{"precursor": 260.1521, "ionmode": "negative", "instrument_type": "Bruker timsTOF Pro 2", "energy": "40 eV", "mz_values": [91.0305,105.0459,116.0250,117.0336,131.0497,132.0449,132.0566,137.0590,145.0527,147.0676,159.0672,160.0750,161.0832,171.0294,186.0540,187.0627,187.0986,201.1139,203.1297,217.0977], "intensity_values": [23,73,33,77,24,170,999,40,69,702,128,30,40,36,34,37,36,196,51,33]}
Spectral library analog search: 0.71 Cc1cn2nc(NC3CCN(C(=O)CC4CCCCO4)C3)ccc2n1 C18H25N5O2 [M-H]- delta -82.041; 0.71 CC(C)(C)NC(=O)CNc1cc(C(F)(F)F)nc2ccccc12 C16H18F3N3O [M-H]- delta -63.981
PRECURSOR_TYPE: [M-H]-
Neutral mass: 261.1590
Formula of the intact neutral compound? C13H19N5O
Formula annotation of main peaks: 201.1139 C11H13N4-; 159.0672 C8H7N4-; 147.0676 C7H7N4-; 145.0527 C7H5N4-; 132.0566 C7H6N3-
Canonical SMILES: CNC(=O)C(Nc1ccnc2c1cnn2C)C(C)C
